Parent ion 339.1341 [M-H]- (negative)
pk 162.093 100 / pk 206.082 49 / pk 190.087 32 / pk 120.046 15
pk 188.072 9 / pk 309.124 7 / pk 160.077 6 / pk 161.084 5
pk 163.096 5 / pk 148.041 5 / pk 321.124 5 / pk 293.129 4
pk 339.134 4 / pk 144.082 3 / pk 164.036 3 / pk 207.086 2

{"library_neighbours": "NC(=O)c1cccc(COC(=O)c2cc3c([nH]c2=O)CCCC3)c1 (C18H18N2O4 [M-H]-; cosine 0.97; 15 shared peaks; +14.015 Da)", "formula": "C19H20N2O4", "smiles": "NC(=O)c1cccc(COC(=O)c2cc3c([nH]c2=O)CCCCC3)c1", "instrument": "Bruker timsTOF Pro 2", "collision_energy": "40 eV", "ccs": "185.4"}
